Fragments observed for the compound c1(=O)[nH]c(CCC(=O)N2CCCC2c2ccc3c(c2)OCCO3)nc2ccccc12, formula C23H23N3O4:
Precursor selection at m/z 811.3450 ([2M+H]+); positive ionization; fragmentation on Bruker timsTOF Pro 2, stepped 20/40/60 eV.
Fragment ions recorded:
+++ above 30% of base peak | 206.1181 [C12H16NO2+]	406.1768 [C23H24N3O4+]
++ 5-30% | 189.0916 [C12H13O2+]	201.0664 [C11H9N2O2+]
CCS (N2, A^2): 270.1
